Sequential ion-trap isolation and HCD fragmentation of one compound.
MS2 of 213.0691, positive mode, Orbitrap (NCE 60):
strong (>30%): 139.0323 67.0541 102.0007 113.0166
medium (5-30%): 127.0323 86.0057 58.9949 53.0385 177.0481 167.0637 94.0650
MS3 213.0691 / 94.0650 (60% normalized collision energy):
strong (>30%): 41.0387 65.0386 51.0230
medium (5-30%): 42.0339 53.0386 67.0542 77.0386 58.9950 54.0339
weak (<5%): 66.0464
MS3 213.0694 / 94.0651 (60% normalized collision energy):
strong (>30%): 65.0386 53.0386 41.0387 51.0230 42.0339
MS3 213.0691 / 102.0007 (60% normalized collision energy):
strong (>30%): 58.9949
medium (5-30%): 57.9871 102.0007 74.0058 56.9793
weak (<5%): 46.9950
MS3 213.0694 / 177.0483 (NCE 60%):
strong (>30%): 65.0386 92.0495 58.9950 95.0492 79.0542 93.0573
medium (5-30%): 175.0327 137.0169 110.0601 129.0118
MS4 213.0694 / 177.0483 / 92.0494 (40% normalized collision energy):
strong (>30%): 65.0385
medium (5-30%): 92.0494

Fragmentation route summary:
C9H13N2O2S+, minus C3H5NO2S gives C6H8N+
C9H13N2O2S+, minus C3H5NO2S gives C6H8N+
C9H13N2O2S+, minus H4O2 gives C9H9N2S+, minus C3H3NS gives C6H6N+
adduct: [M+H]+
formula: C9H12N2O2S
smiles: O=C(O)C1CCCN(c2nccs2)C1
